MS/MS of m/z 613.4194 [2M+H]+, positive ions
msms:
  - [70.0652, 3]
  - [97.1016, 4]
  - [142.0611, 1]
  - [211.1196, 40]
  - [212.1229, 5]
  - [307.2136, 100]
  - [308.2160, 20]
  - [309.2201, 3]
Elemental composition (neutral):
C16H26N4O2
What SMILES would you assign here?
CC1CCCCC1OCC(=O)Nc1ccn(C2CCNC2)n1
Common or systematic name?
2-[(2-methylcyclohexyl)oxy]-N-[1-(pyrrolidin-3-yl)-1H-pyrazol-3-yl]acetamide
MS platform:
Bruker timsTOF Pro 2
Which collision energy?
20/40/60 eV combined
Collision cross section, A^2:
272.7
